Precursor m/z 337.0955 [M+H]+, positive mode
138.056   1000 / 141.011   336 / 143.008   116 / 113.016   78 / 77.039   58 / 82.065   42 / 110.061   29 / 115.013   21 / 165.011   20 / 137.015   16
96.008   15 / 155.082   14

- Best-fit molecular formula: C16H17ClN2O4
- Any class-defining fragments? 77.039 = phenyl
- Connectivity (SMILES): CC(C)c1ocnc1C(=O)NC(CC(=O)O)c1ccccc1Cl
- Instrument: Bruker timsTOF Pro 2
- Which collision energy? 40 eV
- CCS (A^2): 176.1
